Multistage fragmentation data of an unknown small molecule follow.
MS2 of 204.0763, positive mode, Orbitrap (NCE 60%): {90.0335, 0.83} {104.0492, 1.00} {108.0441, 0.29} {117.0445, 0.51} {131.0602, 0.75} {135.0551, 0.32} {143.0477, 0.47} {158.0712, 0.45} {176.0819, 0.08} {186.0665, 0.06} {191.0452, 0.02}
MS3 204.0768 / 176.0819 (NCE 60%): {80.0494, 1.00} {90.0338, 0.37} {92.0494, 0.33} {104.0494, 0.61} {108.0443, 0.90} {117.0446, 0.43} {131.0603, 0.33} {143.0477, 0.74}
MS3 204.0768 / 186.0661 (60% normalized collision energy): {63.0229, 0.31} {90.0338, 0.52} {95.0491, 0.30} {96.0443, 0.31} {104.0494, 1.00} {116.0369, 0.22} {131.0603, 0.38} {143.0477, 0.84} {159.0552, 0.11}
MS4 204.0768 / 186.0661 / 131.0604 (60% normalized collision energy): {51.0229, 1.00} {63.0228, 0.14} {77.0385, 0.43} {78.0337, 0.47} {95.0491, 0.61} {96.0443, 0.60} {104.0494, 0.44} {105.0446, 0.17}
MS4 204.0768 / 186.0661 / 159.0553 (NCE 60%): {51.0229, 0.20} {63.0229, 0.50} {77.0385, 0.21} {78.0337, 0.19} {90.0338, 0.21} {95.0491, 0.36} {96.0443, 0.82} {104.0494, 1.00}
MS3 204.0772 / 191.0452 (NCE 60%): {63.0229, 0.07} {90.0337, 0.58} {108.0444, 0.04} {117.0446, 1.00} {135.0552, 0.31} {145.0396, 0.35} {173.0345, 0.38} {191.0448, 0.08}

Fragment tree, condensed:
C10H10N3O2+, minus CO gives C9H10N3O+
C10H10N3O2+, minus H2O gives C10H8N3O+, minus C2HNO gives C8H7N2+
C10H10N3O2+, minus H2O gives C10H8N3O+, minus CHN gives C9H7N2O+
Which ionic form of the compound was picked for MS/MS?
[M+H]+
What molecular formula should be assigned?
C10H9N3O2
What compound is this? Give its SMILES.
Cn1cc(-c2ncccc2C(=O)O)cn1
